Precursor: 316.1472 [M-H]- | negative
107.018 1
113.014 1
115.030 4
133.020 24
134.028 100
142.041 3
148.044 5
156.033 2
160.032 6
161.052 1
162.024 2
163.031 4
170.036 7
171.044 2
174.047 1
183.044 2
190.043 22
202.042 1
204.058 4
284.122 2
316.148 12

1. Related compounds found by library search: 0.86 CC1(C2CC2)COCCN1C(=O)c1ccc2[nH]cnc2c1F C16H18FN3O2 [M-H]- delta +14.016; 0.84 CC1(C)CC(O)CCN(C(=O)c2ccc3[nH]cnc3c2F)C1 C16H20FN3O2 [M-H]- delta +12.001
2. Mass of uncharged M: 317.1540
3. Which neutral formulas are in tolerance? C10H20FN9S (-0.5 ppm), C17H20FN3O2 (+1.6 ppm), C15H25FNO3P (-3.6 ppm), C12H18F3N7 (-9.8 ppm); 29 CHNOPSFCl formulas within 10 ppm
4. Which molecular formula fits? C17H20FN3O2
5. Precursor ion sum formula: C17H19FN3O2-
6. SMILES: O=C(c1cc2[nH]cnc2cc1F)N1CCOC2(CCCCC2)C1
7. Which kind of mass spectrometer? Bruker timsTOF Pro 2
8. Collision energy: 60 eV
9. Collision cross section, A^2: 175.6
